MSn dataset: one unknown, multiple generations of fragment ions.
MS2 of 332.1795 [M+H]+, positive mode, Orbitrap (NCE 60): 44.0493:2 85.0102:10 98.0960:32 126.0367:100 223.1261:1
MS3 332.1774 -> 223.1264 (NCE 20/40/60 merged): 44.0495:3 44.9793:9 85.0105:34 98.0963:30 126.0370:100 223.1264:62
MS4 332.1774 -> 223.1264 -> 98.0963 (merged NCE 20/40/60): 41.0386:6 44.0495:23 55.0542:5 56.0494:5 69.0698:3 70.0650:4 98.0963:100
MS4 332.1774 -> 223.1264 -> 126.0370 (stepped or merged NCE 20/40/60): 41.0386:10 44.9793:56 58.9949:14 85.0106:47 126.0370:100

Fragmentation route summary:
C18H26N3OS+ -(C6H7NO)-> C12H19N2S+ -(C6H7NS)-> C6H12N+
C18H26N3OS+ -(C6H7NO)-> C12H19N2S+ -(C6H11N)-> C6H8NS+
Formula: C18H25N3OS
Smiles: N1(Cc2sc(C)nc2C)CCCC(COc2ccnc(C)c2)C1
